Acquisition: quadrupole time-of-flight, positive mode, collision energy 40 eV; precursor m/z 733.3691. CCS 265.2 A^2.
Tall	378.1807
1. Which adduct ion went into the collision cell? [2M+Na]+
2. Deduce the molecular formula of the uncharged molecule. C20H25N3O3
